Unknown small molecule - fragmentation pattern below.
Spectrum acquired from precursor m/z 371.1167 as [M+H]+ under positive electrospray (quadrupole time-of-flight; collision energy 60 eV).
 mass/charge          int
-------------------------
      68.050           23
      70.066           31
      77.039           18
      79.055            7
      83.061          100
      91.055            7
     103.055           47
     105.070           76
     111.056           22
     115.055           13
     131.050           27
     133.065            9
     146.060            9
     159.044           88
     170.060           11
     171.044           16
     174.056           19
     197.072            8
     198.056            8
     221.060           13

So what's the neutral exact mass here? 370.1084
Name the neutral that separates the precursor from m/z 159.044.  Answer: C10H13ClN2O
Which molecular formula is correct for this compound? C20H19ClN2O3
Best-matching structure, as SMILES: O=C(NC1CCNC1)c1oc2ccccc2c1COc1ccccc1Cl
